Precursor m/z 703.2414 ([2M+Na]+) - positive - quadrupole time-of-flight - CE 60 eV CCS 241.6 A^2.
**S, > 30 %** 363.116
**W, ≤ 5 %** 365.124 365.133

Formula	C16H21FN2O3S
